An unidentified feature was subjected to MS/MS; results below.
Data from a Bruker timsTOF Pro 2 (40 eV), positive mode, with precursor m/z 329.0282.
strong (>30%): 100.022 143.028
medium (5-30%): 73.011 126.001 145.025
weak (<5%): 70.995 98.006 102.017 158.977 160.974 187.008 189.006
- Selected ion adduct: [M+H]+
- Molecule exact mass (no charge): 328.0204
- Precursor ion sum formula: C14H15Cl2N2OS+
- Peak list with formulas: 143.028 C5H7N2OS+; 126.001 C5H4NOS+; 100.022 C4H6NS+
- The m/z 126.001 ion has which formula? C5H4NOS+
- Which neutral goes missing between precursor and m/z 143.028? C9H8Cl2
- Give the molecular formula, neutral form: C14H14Cl2N2OS
- Unsaturation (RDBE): 8
- What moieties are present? amide; benzene ring; thiazole; aryl chloride
- Which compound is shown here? N-[2-(3,4-dichlorophenyl)propan-2-yl]-4-methyl-1,3-thiazole-5-carboxamide
- Enter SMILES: Cc1ncsc1C(=O)NC(C)(C)c1ccc(Cl)c(Cl)c1
